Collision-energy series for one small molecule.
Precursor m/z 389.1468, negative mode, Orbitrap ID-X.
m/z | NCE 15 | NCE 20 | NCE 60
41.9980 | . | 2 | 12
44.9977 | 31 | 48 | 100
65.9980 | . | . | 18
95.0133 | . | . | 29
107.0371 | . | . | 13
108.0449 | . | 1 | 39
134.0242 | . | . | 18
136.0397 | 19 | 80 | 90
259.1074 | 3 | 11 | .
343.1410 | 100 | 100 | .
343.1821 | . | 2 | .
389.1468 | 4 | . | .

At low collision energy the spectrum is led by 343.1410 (C17H19N4O4-); at high energy, 44.9977 (CHO2-) takes over.
{"adduct": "[M+HCOO]-", "fragments": "343.1410 C17H19N4O4-; 136.0397 C7H6NO2-; 134.0242 C7H4NO2-; 108.0449 C6H6NO-; 65.9980 C3NO-; 44.9977 CHO2-; 41.9980 CNO-", "formula": "C17H20N4O4", "smiles": "Cc1noc(C2(NC(=O)Nc3ccc4c(c3)OCO4)CCCCC2)n1"}
